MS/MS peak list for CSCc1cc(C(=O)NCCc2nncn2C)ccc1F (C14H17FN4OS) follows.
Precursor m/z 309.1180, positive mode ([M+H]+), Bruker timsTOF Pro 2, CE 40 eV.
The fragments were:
strong (>30%): 183.0280 [C9H8FOS+] 136.0323 110.0716 [C5H8N3+]
medium (5-30%): 211.0425 137.0398 [C8H6FO+] 108.0371 [C7H5F+]
Ion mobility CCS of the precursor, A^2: 177.3
